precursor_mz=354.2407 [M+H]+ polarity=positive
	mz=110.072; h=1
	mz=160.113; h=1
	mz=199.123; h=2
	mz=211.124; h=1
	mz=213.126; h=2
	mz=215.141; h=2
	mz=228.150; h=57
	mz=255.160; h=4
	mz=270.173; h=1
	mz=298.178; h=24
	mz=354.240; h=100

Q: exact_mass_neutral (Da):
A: 353.2328
Q: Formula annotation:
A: C19H27N7
Q: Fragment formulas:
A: 298.178 C15H20N7+; 228.150 C14H18N3+
Q: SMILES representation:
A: CCCc1c(NCc2nnnn2C(C)(C)C)cnn1-c1ccccc1C
Q: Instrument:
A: Bruker timsTOF Pro 2
Q: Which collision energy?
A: 20 eV
Q: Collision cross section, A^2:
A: 190.5
